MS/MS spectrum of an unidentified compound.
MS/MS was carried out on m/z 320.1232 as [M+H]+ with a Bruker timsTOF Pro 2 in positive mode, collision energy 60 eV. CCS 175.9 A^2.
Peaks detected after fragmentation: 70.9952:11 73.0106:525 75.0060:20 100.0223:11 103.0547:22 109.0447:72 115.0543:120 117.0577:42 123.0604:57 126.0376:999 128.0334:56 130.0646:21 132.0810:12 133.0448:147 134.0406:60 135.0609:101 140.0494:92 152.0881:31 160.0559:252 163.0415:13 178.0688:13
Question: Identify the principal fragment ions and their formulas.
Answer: 160.0559 C10H7FN+; 135.0609 C9H8F+; 133.0448 C9H6F+; 126.0376 C6H8NS+; 115.0543 C9H7+
Question: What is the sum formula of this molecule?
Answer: C16H18FN3OS
Question: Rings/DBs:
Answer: 9
Question: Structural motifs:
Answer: urea; benzene ring; thiazole; aryl fluoride
Question: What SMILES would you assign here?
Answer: Cc1cnc(C(C)NC(=O)N2CCc3cc(F)ccc3C2)s1
